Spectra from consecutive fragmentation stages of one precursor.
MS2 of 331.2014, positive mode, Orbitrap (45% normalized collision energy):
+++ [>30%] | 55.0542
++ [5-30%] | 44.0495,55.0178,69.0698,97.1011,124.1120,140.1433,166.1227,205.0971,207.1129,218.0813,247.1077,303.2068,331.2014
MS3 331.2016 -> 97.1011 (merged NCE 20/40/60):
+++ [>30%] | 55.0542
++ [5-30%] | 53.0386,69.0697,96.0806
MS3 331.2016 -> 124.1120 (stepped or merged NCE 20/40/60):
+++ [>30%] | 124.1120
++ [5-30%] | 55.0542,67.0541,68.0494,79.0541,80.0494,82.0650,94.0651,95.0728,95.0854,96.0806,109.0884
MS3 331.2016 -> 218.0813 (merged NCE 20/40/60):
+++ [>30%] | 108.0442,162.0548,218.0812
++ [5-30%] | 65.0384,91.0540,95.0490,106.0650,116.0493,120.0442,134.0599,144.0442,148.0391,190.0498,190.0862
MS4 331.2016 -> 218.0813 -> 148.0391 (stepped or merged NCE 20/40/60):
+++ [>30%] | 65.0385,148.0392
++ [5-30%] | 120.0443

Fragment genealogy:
C19H27N2O3+ -(C12H14N2O3)-> C7H13+
C19H27N2O3+ -(C11H13NO3)-> C8H14N+
C19H27N2O3+ -(C7H15N)-> C12H12NO3+ -(C4H6O)-> C8H6NO2+
Q: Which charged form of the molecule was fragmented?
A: [M+H]+
Q: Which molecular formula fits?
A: C19H26N2O3
Q: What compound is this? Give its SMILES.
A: CCOc1ccc(N2C(=O)CC(N3CCCCC3CC)C2=O)cc1
